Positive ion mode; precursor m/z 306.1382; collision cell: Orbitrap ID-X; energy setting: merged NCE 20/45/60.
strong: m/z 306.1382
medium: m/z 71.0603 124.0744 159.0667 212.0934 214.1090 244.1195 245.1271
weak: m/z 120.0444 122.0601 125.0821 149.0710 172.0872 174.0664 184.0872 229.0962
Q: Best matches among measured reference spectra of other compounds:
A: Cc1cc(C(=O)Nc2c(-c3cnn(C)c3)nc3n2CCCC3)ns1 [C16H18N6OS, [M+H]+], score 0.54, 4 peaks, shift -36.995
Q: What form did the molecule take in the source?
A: [M+H]+
Q: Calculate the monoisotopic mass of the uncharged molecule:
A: 305.1310
Q: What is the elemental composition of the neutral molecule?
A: C14H19N5OS
Q: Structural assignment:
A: CCSC(C)c1nc(N)nc(Nc2ccccc2OC)n1
